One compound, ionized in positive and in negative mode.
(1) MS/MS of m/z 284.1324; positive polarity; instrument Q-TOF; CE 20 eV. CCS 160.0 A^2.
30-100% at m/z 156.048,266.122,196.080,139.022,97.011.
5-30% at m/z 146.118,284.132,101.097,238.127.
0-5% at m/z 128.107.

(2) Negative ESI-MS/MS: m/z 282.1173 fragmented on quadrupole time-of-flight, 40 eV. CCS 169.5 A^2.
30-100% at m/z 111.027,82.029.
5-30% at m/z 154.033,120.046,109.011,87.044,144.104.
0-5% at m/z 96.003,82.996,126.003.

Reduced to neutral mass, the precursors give 283.1251 from 284.1324 as [M+H]+; 283.1246 from 282.1173 as [M-H]-.
- Which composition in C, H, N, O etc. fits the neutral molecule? C14H21NO3S
- Give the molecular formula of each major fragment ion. from the [M+H]+ precursor, 266.122 C14H20NO2S+; 196.080 C10H14NOS+; 156.048 C7H10NOS+; 139.022 C7H7OS+; 97.011 C5H5S+
- Top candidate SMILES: s1cccc1CCC(=O)NC(C)(C)C(C)(C)C(=O)O
